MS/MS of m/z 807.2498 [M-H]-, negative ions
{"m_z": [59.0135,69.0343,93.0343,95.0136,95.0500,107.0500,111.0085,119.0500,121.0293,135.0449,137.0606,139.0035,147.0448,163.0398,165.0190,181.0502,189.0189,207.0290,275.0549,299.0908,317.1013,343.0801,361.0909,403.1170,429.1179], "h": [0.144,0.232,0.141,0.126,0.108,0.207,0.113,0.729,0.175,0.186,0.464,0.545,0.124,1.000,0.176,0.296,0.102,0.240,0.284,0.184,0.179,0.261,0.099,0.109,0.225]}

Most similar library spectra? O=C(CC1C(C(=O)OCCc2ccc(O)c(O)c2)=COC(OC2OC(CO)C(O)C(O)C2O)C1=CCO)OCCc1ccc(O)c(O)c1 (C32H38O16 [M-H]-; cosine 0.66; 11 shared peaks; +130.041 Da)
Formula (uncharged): C41H44O17
Main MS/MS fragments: 343.0801 C18H15O7-; 275.0549 C14H11O6-; 181.0502 C9H9O4-; 163.0398 C9H7O3-; 139.0035 C6H3O4-; 137.0606 C8H9O2-; 119.0500 C8H7O-; 69.0343 C4H5O-
What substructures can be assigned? ester, phenol, alcohol, glycoside, benzene ring
Top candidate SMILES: O=C(C=Cc1ccccc1)OCC=C1C(OC2OC(CO)C(O)C(O)C2O)OC=C(C(=O)OCCc2ccc(O)c(O)c2)C1CC(=O)OCCc1ccc(O)c(O)c1
Instrument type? Orbitrap ID-X
CE: NCE 20/30/60 merged
